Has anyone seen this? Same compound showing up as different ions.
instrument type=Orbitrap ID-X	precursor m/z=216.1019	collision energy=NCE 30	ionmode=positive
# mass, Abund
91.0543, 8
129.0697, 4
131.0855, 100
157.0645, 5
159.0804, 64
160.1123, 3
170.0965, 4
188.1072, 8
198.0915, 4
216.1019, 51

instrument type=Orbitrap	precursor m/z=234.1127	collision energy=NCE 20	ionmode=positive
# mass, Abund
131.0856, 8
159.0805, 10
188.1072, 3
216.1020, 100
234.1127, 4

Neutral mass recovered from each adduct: 233.1052 from 216.1019 as [M+H-H2O]+; 233.1054 from 234.1127 as [M+H]+.
Empirical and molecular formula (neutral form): C13H15NO3. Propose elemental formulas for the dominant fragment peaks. from the [M+H-H2O]+ precursor, 188.1072 C12H14NO+; 159.0804 C11H11O+; 157.0645 C11H9O+; 131.0855 C10H11+; 91.0543 C7H7+. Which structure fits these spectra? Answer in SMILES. CN1CCC(Cc2ccccc2)(C(=O)O)C1=O.
